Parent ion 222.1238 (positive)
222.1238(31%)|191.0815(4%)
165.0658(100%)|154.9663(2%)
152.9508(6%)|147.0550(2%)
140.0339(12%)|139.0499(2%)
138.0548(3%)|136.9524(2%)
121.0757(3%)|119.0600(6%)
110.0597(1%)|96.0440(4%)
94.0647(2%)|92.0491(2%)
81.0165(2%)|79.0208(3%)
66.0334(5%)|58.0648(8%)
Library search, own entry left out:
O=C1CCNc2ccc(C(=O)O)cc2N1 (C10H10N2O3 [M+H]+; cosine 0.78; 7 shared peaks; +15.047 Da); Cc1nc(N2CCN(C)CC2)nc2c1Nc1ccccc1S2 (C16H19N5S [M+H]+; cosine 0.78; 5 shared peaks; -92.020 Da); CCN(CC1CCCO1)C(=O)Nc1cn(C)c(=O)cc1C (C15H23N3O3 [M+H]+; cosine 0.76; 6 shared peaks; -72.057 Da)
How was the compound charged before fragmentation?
[M+H]+
Q: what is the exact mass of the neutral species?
221.1164
Formulas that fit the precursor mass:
C11H15N3O2 (+0.4 ppm), C6H16ClN7 (+4.3 ppm), C8H16FN3O3 (-4.7 ppm)
Best-fit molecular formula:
C11H15N3O2
Write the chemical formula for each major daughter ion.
165.0658 C8H9N2O2+; 119.0600 C7H7N2+; 58.0648 C3H8N+
Unsaturation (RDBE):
6
Elucidated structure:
CN1CCN(c2cc(C(=O)O)ccn2)CC1
Instrument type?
Orbitrap ID-X
Energy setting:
stepped or merged NCE 20/30/60
